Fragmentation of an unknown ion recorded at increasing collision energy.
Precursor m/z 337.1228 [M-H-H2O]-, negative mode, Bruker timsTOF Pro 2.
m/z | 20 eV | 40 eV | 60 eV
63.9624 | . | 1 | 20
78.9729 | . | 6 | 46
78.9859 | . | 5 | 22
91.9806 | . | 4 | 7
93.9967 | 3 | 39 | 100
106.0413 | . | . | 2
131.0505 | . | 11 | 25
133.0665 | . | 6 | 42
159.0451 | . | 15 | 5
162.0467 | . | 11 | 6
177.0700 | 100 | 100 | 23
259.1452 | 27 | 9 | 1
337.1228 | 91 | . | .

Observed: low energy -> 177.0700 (C6H13N2O2S-) base peak; high energy -> 93.9967 (CH4NO2S-) base peak.
Fragments	177.0700 C6H13N2O2S-, 162.0467 C5H10N2O2S-, 159.0451 C10H7O2-, 133.0665 C9H9O-, 131.0505 C9H7O-, 93.9967 CH4NO2S-, 78.9859 CH3O2S-, 78.9729 HNO2S-
Formula	C16H24N2O5S
Smiles	COC(=O)c1ccc(CN(C)S(=O)(=O)N2CC(C)OC(C)C2)cc1
Name	methyl 4-({[(2,6-dimethylmorpholin-4-yl)sulfonyl](methyl)amino}methyl)benzoate
